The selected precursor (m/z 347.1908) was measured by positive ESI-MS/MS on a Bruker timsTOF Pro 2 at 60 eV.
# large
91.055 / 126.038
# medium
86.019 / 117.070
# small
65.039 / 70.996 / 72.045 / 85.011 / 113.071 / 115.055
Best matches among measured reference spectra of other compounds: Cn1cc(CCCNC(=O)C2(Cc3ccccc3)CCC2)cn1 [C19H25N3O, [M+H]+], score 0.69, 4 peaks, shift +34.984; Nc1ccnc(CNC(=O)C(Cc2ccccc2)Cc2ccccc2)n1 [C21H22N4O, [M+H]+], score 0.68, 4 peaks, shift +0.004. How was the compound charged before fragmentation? [M+H]+. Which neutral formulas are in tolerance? C14H29ClF2N2O3 (+0.1 ppm), C18H26N4OS (+2.3 ppm), C16H28FN2O3P (+3.9 ppm), C10H25ClF2N8O (+7.9 ppm), C18H23FN4O2 (+8.7 ppm); 38 CHNOPSFCl formulas within 10 ppm. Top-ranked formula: C18H26N4OS. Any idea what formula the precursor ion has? C18H27N4OS+. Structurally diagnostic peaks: 91.055 = benzyl/tropylium. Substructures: tertiary amine; urea; benzene ring; thiazole. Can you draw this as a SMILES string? Cc1nc(CNC(=O)NCC(Cc2ccccc2)N(C)C)sc1C.
